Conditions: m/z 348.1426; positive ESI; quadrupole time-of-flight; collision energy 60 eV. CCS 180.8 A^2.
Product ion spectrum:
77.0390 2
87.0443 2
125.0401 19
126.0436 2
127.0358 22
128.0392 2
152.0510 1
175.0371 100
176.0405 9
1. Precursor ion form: [M+H]+
2. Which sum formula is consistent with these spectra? C16H20F3NO4
3. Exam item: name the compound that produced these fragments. N-{[4-(propan-2-yloxy)-2-(trifluoromethyl)phenyl]methyl}-1,4-dioxane-2-carboxamide
4. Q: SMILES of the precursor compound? CC(C)Oc1ccc(CNC(=O)C2COCCO2)c(C(F)(F)F)c1
